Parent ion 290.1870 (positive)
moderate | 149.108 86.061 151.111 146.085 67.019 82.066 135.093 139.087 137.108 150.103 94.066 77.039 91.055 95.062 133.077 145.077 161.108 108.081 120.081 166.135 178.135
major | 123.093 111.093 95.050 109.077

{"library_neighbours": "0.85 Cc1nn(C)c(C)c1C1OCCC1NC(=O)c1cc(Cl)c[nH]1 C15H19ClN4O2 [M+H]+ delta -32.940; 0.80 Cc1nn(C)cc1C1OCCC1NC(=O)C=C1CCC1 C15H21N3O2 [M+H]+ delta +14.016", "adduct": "[M+H]+", "candidate_formulas": "C13H24FN3O3 (-1.5 ppm), C16H23N3O2 (+2.4 ppm), C14H28NO3P (-3.3 ppm), C11H24ClN7 (+5.4 ppm); 9 CHNOPSFCl formulas within 10 ppm", "formula": "C16H23N3O2", "fragments": "123.093 C7H11N2+, 111.093 C6H11N2+, 95.050 C6H7O+", "smiles": "Cc1nn(C)c(C)c1C1OCCC1NC(=O)C=C1CCC1", "instrument": "Bruker timsTOF Pro 2", "collision_energy": "60 eV", "ccs": "170.7"}
